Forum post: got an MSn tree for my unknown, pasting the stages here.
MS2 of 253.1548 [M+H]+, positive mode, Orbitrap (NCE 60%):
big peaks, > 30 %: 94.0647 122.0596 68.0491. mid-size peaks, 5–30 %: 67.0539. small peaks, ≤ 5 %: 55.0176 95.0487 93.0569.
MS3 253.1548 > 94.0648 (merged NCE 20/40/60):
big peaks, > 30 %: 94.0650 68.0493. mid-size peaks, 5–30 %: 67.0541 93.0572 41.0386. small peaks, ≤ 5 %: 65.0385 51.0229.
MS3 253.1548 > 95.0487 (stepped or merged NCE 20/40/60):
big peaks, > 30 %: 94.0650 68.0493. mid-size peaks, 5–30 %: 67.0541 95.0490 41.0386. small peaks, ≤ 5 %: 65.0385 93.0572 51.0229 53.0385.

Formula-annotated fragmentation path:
C13H21N2O3+ -(C7H13NO3)-> C6H8N+
C13H21N2O3+ -(C7H14N2O2)-> C6H7O+
1. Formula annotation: C13H20N2O3
2. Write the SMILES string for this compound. OCC1CN(Cc2cnc(C3CC3)o2)CCC1O
